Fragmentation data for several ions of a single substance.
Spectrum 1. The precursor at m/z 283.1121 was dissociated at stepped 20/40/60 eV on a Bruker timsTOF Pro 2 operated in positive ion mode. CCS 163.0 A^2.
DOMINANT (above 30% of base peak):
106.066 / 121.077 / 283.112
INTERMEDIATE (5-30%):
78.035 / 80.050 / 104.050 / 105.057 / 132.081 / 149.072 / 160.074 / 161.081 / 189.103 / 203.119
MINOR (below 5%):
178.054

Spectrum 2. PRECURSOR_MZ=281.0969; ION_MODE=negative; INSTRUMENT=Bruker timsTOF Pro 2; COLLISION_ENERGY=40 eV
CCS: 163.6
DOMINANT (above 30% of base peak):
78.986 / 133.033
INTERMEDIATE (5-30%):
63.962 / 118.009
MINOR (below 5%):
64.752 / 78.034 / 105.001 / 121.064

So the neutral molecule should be 282.1048 from 283.1121 as [M+H]+, 282.1042 from 281.0969 as [M-H]-.
Formula	C13H18N2O3S
Fragments	from the [M+H]+ precursor, 161.081 C10H11NO+; 121.077 C7H9N2+; 106.066 C7H8N+; 104.050 C7H6N+; 80.050 C5H6N+
Smiles	CC(NC(=O)C1(S(C)(=O)=O)CCC1)c1cccnc1
